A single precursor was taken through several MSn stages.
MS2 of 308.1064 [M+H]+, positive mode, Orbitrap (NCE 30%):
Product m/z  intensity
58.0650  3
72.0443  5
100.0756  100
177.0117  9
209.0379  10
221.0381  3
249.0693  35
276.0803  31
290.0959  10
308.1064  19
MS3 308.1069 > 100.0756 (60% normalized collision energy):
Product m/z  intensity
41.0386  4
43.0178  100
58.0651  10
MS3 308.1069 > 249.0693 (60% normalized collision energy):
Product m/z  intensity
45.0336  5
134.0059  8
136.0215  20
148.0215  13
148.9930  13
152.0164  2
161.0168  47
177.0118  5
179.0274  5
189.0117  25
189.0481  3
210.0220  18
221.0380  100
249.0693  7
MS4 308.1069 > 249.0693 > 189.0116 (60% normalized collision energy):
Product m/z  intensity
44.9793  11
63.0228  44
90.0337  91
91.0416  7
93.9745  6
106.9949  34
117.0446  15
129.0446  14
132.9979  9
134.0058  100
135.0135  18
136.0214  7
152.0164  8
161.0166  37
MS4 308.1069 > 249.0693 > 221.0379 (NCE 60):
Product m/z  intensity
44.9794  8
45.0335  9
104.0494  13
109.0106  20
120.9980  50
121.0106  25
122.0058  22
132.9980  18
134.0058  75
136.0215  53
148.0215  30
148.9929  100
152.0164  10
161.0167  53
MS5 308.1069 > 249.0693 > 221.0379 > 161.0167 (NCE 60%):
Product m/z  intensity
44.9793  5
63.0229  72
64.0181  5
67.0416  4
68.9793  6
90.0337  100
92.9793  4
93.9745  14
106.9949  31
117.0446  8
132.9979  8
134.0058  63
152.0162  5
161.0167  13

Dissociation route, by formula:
C14H18N3O3S+ -(C9H8N2O2S)-> C5H10NO+
C14H18N3O3S+ -(C2H5NO)-> C12H13N2O2S+ -(C3H8O)-> C9H5N2OS+
C14H18N3O3S+ -(C2H5NO)-> C12H13N2O2S+ -(C2H4)-> C10H9N2O2S+ -(C2H4O2)-> C8H5N2S+
1. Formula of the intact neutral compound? C14H17N3O3S
2. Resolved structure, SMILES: COC(=O)c1cnc(NCCCNC(C)=O)c2ccsc12
